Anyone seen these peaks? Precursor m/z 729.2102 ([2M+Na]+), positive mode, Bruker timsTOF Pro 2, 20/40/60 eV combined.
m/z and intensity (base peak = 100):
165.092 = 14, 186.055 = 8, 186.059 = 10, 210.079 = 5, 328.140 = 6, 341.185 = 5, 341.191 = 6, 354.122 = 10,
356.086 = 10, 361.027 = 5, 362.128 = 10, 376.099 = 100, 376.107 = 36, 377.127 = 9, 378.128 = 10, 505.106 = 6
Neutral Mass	353.1097
Formula	C17H20FNO4S
Smiles	COCC(NS(=O)(=O)c1cccc(C)c1F)c1cccc(OC)c1
